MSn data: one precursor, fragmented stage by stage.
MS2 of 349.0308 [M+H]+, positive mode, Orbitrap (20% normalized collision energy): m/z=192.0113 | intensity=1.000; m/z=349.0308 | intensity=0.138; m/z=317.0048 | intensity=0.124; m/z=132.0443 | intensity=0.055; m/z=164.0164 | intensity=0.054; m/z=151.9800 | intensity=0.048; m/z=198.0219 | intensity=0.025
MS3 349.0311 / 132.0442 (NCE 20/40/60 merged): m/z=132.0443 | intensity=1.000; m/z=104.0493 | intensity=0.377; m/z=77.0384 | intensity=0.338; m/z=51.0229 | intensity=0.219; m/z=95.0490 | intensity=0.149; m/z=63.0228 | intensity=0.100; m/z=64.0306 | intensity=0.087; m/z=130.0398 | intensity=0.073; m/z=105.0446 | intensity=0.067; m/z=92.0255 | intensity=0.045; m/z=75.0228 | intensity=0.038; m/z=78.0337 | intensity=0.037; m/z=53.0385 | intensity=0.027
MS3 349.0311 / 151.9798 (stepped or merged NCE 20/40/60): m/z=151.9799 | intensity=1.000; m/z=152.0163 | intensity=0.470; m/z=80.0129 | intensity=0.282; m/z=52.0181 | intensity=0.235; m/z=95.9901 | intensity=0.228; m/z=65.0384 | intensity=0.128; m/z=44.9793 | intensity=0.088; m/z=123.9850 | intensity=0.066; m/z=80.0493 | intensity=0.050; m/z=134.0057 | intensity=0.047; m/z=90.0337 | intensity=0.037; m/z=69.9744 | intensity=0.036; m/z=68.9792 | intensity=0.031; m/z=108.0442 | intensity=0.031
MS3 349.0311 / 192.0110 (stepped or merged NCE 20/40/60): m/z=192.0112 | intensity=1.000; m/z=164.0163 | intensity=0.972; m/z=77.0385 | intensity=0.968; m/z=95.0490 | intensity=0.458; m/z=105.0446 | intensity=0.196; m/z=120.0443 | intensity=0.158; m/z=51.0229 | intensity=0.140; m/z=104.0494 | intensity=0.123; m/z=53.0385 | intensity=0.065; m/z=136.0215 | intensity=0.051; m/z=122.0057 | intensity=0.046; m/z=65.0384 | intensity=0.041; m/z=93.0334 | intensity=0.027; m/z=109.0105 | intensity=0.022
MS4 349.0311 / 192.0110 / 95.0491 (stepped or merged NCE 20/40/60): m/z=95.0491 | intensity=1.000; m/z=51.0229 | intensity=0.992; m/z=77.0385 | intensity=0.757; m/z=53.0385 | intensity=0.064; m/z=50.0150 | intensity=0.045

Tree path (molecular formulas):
C15H13N2O4S2+, minus C9H11NO2S gives C6H2NO2S+
C15H13N2O4S2+, minus C6H7NO2S gives C9H6NO2S+
FORMULA	C15H12N2O4S2
SMILES	c1ccc2oc(SCC(=O)Nc3ccsc3C(=O)OC)nc2c1
